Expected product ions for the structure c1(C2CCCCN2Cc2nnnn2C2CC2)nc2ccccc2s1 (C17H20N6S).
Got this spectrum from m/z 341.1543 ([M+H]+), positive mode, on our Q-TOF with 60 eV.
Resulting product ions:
strong (>30%): 173.0303 [C10H7NS+] 123.0922 96.0814 [C6H10N+] 199.0455 [C12H9NS+] 186.0380 [C11H8NS+] 202.0693 [C12H12NS+] 136.0222 [C7H6NS+] 148.0222 [C8H6NS+]
